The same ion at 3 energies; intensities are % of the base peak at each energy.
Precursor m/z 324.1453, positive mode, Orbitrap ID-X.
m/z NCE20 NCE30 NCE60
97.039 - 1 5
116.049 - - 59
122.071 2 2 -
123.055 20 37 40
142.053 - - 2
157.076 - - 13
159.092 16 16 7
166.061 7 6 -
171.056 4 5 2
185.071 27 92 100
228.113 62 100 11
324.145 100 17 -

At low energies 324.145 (C17H18N5O2+) dominates the spectrum; 185.071 (C11H9N2O+) does so at high energies.
What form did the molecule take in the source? [M+H]+. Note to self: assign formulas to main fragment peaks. 228.113 C13H14N3O+; 185.071 C11H9N2O+; 159.092 C10H11N2+; 157.076 C10H9N2+; 123.055 C6H7N2O+. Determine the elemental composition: C17H17N5O2. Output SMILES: Cn1nc(-c2ccccc2)cc1C(=O)NCCn1ncccc1=O.
